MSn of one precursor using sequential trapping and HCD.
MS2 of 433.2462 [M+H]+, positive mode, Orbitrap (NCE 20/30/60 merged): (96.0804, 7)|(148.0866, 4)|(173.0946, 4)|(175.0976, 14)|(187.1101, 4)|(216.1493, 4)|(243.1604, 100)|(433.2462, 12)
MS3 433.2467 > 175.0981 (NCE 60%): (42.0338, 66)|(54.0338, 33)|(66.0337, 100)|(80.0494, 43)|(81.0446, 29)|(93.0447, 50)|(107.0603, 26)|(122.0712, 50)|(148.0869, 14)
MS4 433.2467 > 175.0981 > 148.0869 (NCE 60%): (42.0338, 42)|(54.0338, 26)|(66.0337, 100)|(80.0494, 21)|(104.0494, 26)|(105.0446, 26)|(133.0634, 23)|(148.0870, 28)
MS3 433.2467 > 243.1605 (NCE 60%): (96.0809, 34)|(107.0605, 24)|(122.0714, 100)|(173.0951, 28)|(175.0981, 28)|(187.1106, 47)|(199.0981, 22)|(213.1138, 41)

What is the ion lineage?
C23H29N8O+ -(C14H18N4O)-> C9H11N4+ -(CHN)-> C8H10N3+
C23H29N8O+ -(C9H10N4O)-> C14H19N4+
{"formula": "C23H28N8O", "smiles": "Cc1cc(N2CCC(COc3cc(-n4nc(C)cc4C)ncn3)CC2)n2nc(C)cc2n1"}
